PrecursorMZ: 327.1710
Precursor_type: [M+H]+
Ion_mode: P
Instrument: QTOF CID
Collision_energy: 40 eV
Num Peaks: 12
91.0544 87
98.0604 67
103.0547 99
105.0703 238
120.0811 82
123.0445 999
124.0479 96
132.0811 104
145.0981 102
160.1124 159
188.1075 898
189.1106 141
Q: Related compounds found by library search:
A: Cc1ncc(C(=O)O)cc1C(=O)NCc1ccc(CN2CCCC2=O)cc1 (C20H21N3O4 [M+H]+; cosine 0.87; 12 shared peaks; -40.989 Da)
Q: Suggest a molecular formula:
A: C19H22N2O3
Q: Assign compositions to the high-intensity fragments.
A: 188.1075 C12H14NO+; 160.1124 C11H14N+; 132.0811 C9H10N+; 123.0445 C7H7O2+; 105.0703 C8H9+
Q: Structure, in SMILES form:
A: c1cc(CN2CCCC2=O)ccc1CNC(=O)c1ccoc1CC
